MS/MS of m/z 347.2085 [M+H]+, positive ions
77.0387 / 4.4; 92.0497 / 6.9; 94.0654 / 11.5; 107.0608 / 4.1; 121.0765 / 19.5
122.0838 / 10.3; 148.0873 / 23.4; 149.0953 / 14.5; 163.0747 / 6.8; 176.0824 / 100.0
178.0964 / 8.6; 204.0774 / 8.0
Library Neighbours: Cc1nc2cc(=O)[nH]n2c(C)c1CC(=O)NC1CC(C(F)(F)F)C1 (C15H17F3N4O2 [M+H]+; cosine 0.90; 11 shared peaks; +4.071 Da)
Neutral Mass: 346.2005
Formula: C18H26N4O3
Smiles: COC1CCN(C(=O)Cc2c(C)nc3cc(=O)[nH]n3c2C)CC1(C)C
Instrument: Bruker timsTOF Pro 2
Collision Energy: 60 eV
Ccs: 188.1
